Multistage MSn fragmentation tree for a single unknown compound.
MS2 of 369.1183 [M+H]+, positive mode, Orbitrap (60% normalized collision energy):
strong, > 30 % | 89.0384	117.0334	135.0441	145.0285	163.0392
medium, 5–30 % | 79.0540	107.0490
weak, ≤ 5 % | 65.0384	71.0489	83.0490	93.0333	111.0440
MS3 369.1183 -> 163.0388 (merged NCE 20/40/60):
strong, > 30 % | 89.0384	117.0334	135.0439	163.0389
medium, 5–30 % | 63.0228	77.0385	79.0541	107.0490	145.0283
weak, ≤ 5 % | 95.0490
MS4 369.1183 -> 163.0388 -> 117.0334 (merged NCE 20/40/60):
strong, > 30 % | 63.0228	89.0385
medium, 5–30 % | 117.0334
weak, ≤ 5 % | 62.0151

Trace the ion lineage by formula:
C17H21O9+ -(C8H14O6)-> C9H7O3+ -(CH2O2)-> C8H5O+
{"formula": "C17H20O9", "class": "Alcohols and polyols", "np_class": "Shikimates and Phenylpropanoids; Phenylpropanoids (C6-C3); Cinnamic acids and derivatives", "smiles": "COC(=O)C1(O)CC(O)C(O)C(OC(=O)C=Cc2ccc(O)c(O)c2)C1", "name": "Methyl chlorogenate", "reported_from": "Sinoadina racemosa, Chimarrhis turbinata, Centaurea bracteata and 15 more"}
